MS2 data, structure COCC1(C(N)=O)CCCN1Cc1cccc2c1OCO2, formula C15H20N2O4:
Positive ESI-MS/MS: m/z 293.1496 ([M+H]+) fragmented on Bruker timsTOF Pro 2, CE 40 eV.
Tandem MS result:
large (30-100%): 135.0447 [C8H7O2+]
medium (5-30%): 77.0387 [C6H5+] 79.0543 [C6H7+]
small (0-5%): 105.0338 [C7H5O+]
